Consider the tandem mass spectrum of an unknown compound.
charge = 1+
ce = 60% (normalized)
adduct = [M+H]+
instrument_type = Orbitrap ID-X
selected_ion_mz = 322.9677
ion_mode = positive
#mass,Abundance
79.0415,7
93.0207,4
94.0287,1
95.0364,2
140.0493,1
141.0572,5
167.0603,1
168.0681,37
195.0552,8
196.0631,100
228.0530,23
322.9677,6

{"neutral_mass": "321.9603", "precursor_ion": "C12H8IN2O+", "fragments": "196.0631 C12H8N2O+; 195.0552 C12H7N2O+; 168.0681 C11H8N2+", "neutral_losses": "I (an iodine radical) to 196.0631; HI (hydrogen iodide) to 195.0552", "formula": "C12H7IN2O", "rdbe": "10", "groups": "benzene ring; pyridine", "smiles": "c1cc(-c2nc3ncccc3o2)ccc1I"}
